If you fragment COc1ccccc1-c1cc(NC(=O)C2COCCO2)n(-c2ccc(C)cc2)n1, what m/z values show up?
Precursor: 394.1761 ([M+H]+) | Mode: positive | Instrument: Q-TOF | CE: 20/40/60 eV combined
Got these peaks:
m/z        intensidad asignación
133.060    42
264.115    27         C16H14N3O+
265.122    126
280.145    194        C17H18N3O+
291.102    72
306.125    169        C18H16N3O2+
366.182    90         C21H24N3O3+
394.178    1000       C22H24N3O4+
CCS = 198.5
